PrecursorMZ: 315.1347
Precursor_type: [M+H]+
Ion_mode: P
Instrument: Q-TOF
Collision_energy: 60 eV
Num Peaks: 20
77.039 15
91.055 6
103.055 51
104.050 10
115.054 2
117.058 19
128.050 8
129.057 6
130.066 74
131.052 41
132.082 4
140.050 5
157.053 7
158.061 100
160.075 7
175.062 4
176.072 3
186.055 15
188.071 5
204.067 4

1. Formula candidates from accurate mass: C8H20FN6O4P (+2.1 ppm), C17H18N2O4 (+2.4 ppm), C15H23FN2S2 (-4.0 ppm), C12H18F4N2O3 (+6.6 ppm), C10H23FN4O2S2 (+8.8 ppm); 49 CHNOPSFCl formulas within 10 ppm
2. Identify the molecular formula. C17H18N2O4
3. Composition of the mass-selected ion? C17H19N2O4+
4. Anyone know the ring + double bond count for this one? 10
5. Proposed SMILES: Cc1nc(-c2ccco2)ccc1C(=O)N1CCCCC1C(=O)O
